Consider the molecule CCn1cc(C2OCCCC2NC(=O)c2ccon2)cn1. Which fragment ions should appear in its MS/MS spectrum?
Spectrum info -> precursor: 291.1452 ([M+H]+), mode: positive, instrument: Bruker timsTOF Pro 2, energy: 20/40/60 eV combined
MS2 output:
| mass | int | Annotation |
| --- | --- | --- |
| 81.0462 | 9 | C4H5N2+ |
| 83.0507 | 5 | C5H7O+ |
| 96.0089 | 7 | C4H2NO2+ |
| 97.0771 | 4 | C5H9N2+ |
| 109.0770 | 22 | C6H9N2+ |
| 113.0355 | 3 | C4H5N2O2+ |
| 123.0924 | 6 | C7H11N2+ |
| 151.0873 | 8 | C8H11N2O+ |
| 179.1191 | 100 | C10H15N2O+ |
| 195.0770 | 18 | C9H11N2O3+ |
| 291.1458 | 7 | C14H19N4O3+ |
CCS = 167.4
